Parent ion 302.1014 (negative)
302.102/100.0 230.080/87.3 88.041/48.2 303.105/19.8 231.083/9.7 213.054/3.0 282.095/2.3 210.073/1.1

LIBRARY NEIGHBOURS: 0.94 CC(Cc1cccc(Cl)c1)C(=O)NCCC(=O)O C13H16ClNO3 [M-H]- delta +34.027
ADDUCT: [M-H]-
FORMULA: C14H16F3NO3
FRAGMENTS: 230.080 C11H11F3NO-; 88.041 C3H6NO2-
SMILES: C(=O)(O)CCNC(=O)CC(C)c1ccc(C(F)(F)F)cc1
NAME: 3-{3-[4-(trifluoromethyl)phenyl]butanamido}propanoic acid
INSTRUMENT: Bruker timsTOF Pro 2
COLLISION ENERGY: 20 eV
CCS: 171.2
